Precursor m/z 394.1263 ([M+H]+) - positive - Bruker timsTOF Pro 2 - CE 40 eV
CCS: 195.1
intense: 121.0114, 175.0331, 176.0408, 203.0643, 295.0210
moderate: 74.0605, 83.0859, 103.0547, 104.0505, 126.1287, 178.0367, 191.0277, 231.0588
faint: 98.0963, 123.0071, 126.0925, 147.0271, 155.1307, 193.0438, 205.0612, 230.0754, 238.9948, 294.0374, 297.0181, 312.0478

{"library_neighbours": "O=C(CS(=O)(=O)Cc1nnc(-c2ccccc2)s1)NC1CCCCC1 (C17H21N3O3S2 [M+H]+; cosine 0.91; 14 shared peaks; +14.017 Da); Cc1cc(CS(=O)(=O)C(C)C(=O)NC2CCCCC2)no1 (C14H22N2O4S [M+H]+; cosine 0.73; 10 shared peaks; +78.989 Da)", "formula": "C18H23N3O3S2", "fragments": "295.0210 C12H11N2O3S2+; 176.0408 C9H8N2S+; 175.0331 C9H7N2S+; 126.1287 C8H16N+; 83.0859 C6H11+; 74.0605 C3H8NO+", "groups": "amide, sulfone, benzene ring", "name": "N-cyclohexyl-2-[(5-phenyl-1,3,4-thiadiazol-2-yl)methanesulfonyl]propanamide", "smiles": "CC(C(=O)NC1CCCCC1)S(=O)(=O)Cc1nnc(-c2ccccc2)s1"}
